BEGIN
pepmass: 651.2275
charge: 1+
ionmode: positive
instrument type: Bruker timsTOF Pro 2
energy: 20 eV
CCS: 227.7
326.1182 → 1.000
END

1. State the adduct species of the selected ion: [2M+H]+
2. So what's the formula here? C14H19N3O4S
3. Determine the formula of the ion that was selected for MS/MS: C28H39N6O8S2+
